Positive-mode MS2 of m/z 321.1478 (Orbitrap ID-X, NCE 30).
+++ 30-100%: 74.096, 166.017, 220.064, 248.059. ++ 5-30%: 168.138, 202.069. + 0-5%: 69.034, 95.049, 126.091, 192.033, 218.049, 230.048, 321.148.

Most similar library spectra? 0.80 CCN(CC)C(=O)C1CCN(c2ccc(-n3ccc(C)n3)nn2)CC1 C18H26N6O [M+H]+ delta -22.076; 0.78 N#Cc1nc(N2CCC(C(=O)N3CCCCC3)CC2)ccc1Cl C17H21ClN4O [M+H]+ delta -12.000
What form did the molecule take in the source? [M+H]+
Which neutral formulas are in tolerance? C9H20F4N6S (-0.3 ppm), C16H21ClN4O (+0.4 ppm), C16H29ClS2 (+1.9 ppm), C13H22ClFN4O2 (-3.1 ppm), C14H20N6OS (-4.4 ppm); 21 CHNOPSFCl formulas within 5 ppm
Which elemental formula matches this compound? C16H21ClN4O
Proposed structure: CC(C)N(C)C(=O)C1CCN(c2ncc(C#N)cc2Cl)CC1
